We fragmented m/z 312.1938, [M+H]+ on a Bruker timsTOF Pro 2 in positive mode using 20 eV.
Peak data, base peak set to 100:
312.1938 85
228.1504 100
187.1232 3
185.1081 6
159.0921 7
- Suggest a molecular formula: C16H21N7
- 2D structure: n1(C)nnnc1CN1CCCC(c2nc3cc(C)ccc3[nH]2)C1
